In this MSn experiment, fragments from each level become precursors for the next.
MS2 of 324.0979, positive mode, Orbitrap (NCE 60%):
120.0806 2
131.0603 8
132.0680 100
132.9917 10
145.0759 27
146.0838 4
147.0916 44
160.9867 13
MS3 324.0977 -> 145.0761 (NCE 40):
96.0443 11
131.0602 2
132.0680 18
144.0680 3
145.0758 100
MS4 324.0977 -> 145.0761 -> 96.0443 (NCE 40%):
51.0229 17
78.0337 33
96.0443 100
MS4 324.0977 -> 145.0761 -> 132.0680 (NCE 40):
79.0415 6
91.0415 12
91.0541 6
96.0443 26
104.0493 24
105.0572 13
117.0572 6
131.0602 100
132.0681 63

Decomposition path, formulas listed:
C15H16F2N3OS+ -(C6H7F2NOS)-> C9H9N2+ -(CH)-> C8H8N2+
{"adduct": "[M+H]+", "formula": "C15H15F2N3OS", "smiles": "Cc1ccnc(C(NC(=O)c2ccsc2C(F)F)C2CC2)n1"}
